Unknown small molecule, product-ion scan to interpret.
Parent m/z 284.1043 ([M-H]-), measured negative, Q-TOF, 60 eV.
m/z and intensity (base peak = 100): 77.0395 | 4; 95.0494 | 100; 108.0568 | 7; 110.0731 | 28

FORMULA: C15H15N3O3
SMILES: Cc1cc(NC(=O)C2Cc3ccccc3C(=O)O2)n(C)n1
